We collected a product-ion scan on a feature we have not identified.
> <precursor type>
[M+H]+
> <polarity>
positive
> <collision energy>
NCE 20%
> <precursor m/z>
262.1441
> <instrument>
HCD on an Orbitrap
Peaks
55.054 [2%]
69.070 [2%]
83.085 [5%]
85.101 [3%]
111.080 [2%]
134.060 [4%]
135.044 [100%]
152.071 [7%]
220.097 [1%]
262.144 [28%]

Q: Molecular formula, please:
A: C15H19NO3
Q: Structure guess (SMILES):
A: O=C(CCC1CCC1)NCc1ccc(C(=O)O)cc1
